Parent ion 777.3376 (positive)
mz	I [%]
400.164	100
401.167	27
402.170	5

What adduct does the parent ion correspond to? [2M+Na]+
What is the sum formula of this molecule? C22H23N3O3
Fragment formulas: 400.164 C22H23N3NaO3+
Translate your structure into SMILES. Cc1cccc2c(=O)n(CCC(=O)Nc3cccc4c3OC(C)(C)C4)cnc12
Instrument: Bruker timsTOF Pro 2
Which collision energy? stepped 20/40/60 eV
Collision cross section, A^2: 270.8
